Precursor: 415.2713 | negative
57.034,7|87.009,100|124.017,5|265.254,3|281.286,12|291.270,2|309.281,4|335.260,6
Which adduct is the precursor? [M-H]-
Possible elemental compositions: C15H38ClFN8O2 (-1.1 ppm), C19H40F3N2O2P (+1.5 ppm), C22H40O7 (+2.8 ppm); 20 CHNOPSFCl formulas within 5 ppm
Elemental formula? C22H40O7
Which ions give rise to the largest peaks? 335.260 C21H35O3-, 309.281 C20H37O2-, 281.286 C19H37O-, 124.017 C6H4O3-, 87.009 C3H3O3-, 57.034 C3H5O-
Predicted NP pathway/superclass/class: Fatty acids / Fatty Acids and Conjugates
Suggested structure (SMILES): CCCCCCCCCCCCCCCCC(C(=O)O)C(O)(CC(=O)O)C(=O)O
Which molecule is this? Agaric acid
Taxonomic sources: Ischnoderma benzoinum
Instrument: Orbitrap ID-X
Energy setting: NCE 60%
